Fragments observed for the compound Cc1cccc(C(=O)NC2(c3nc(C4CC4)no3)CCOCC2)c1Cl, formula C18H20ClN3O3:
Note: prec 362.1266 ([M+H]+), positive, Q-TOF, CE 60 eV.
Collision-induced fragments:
intense, 30-100%: 125.0159 [C7H6Cl+] 153.0108 [C8H6ClO+] | moderate, 5-30%: 89.0388 [C7H5+] 99.0000
CCS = 183.2
